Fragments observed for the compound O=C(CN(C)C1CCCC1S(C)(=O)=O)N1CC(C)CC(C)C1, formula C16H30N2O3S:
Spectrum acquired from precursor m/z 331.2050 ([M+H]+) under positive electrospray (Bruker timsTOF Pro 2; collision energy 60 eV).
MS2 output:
67.0544, 0.831 = C5H7+ / 81.0006, 0.537 = CH5O2S+ / 82.0653, 0.427 = C5H8N+ / 96.0811, 1.000 = C6H10N+ / 110.0967, 0.311 = C7H12N+ / 111.1044, 0.310 = C7H13N+ / 190.0904, 0.968 = C8H16NO2S+
